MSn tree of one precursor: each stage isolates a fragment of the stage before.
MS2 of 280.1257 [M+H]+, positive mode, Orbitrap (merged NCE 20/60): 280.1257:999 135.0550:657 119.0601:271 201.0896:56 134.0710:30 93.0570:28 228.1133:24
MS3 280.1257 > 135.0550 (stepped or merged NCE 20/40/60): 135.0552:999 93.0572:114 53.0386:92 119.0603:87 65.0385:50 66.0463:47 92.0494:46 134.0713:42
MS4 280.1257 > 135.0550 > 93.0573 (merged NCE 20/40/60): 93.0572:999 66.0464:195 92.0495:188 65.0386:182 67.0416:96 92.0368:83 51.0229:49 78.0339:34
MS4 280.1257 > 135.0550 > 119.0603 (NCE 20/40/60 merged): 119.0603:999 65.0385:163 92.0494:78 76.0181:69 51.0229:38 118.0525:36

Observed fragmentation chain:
C14H16F2N3O+ -(C7H9F2N)-> C7H7N2O+ -(CNO)-> C6H7N+
C14H16F2N3O+ -(C7H9F2N)-> C7H7N2O+ -(O)-> C7H7N2+
formula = C14H15F2N3O
smiles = C1CCCC1(c1nc(-c2cncc(C)c2)no1)C(F)F
